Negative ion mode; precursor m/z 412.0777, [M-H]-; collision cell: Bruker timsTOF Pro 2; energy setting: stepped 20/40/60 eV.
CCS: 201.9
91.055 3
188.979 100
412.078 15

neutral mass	413.0852
formula	C22H20ClNO3S
fragments	188.979 C7H6ClO2S-; 91.055 C7H7-
smiles	CS(=O)(=O)c1ccc(Cl)c(C(=O)NC(Cc2ccccc2)c2ccccc2)c1
name	2-chloro-N-(1,2-diphenylethyl)-5-methanesulfonylbenzamide
